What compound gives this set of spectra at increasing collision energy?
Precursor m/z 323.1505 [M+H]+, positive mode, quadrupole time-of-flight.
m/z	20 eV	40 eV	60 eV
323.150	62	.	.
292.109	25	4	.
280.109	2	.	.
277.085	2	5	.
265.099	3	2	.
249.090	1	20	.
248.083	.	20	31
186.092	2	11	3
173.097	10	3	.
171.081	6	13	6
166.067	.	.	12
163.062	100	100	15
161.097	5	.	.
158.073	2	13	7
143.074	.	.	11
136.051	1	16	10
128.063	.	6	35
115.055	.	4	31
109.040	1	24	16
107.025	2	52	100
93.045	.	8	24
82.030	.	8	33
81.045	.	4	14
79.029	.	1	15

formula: C18H18N4O2
smiles: COc1cccc(C2=CCN(c3ncnc4onc(C)c34)CC2)c1
name: 4-(3-methoxyphenyl)-1-{3-methyl-[1,2]oxazolo[5,4-d]pyrimidin-4-yl}-1,2,3,6-tetrahydropyridine
